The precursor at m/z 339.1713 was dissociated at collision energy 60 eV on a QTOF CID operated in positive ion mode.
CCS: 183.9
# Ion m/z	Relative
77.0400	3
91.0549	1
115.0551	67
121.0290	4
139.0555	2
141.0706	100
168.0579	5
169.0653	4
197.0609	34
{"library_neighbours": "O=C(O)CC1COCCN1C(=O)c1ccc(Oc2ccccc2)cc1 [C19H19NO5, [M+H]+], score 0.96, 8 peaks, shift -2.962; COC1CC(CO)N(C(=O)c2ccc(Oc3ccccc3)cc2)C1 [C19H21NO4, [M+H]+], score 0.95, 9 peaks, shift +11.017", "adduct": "[M+H]+", "neutral_mass": "338.1630", "formula": "C20H22N2O3", "fragments": "197.0609 C13H9O2+, 169.0653 C12H9O+, 168.0579 C12H8O+, 141.0706 C11H9+, 121.0290 C7H5O2+", "smiles": "c1ccccc1Oc1ccc(C(=O)N2CCCN(C(C)=O)CC2)cc1"}
